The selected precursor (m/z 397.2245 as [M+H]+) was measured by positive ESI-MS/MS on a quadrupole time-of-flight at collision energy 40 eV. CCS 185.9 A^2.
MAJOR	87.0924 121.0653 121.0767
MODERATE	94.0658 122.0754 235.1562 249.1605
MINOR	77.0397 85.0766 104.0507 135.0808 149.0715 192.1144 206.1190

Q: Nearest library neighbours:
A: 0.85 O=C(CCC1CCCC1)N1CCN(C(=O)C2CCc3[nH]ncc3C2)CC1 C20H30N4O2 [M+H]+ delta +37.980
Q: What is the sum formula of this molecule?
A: C22H28N4O3
Q: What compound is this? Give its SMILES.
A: COc1ccc(CCC(=O)N2CCN(C(=O)C3CCc4[nH]ncc4C3)CC2)cc1
